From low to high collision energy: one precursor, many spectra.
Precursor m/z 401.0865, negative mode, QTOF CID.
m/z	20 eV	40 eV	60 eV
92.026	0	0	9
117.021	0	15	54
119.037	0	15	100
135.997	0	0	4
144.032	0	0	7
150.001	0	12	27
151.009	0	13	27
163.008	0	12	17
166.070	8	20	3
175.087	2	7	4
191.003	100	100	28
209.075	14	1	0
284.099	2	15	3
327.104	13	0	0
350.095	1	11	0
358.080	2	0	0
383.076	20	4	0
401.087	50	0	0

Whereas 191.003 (C7H3N4OS-) is the most intense fragment under gentle conditions, 119.037 (C5H3N4-) prevails under harsh ones.
1. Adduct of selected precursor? [M-H]-
2. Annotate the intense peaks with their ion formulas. 383.076 C17H15N6OS2-; 209.075 C10H13N2OS-; 191.003 C7H3N4OS-; 166.070 C9H12NS-; 163.008 C6H3N4S-; 151.009 C5H3N4S-; 150.001 C7H4NOS-; 119.037 C5H3N4-
3. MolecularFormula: C17H18N6O2S2
4. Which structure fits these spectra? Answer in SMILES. CC1CCc2c(sc(NC(=O)CSc3ncnc4[nH]cnc34)c2C(N)=O)C1
